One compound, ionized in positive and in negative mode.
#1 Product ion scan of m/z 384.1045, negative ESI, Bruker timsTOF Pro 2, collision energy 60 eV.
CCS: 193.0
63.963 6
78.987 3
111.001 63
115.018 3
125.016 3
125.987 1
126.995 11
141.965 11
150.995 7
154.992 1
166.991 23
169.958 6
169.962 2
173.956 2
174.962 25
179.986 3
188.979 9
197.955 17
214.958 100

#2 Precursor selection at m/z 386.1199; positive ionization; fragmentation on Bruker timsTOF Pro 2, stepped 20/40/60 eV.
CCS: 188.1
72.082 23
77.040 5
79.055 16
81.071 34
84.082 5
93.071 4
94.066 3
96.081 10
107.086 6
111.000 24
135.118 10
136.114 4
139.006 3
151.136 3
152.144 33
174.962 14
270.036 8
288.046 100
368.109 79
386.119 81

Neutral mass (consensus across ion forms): 385.1118 from 384.1045 as [M-H]-; 385.1126 from 386.1199 as [M+H]+
Q: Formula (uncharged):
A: C18H24ClNO4S
Q: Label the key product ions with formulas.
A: from the [M-H]- precursor, 214.958 C8H4ClO3S-, 197.955 C8H3ClO2S-, 174.962 C6H4ClO2S-, 141.965 C6H3ClS-, 111.001 C6H4Cl-
Q: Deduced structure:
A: CC1(C)CN(C(=O)CS(=O)(=O)c2ccc(Cl)cc2)CC2(CCCC2)O1
